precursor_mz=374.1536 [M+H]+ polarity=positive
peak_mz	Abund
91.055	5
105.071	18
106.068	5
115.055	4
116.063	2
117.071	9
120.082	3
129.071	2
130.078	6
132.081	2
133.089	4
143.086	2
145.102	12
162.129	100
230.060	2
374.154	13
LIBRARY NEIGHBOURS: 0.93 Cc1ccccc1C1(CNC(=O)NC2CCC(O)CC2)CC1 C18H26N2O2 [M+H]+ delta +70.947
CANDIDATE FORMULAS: C19H23N3O3S (+0.8 ppm), C17H25FNO5P (+2.4 ppm), C12H23F3N5O3P (-7.3 ppm), C15H25ClN5O2P (+7.7 ppm); 86 CHNOPSFCl formulas within 10 ppm
FORMULA: C19H23N3O3S
RDBE: 10
GROUPS: sulfonamide, urea, benzene ring
SMILES: Cc1ccccc1C1(CNC(=O)NCc2ccc(S(N)(=O)=O)cc2)CC1
INSTRUMENT: Bruker timsTOF Pro 2
COLLISION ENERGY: stepped 20/40/60 eV
CCS: 185.7
